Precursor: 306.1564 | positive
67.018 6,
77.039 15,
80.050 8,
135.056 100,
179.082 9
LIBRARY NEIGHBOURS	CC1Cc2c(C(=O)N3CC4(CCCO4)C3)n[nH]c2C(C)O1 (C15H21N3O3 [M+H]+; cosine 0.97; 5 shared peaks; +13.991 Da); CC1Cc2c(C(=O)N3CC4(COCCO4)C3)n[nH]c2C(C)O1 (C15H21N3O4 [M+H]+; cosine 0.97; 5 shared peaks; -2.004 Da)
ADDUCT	[M+H]+
FORMULA	C14H19N5O3
GROUPS	amide, pyrazole
SMILES	Cc1noc(CN(C)C(=O)c2n[nH]c3c2CC(C)OC3C)n1
INSTRUMENT	Bruker timsTOF Pro 2
COLLISION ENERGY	60 eV
CCS	173.5
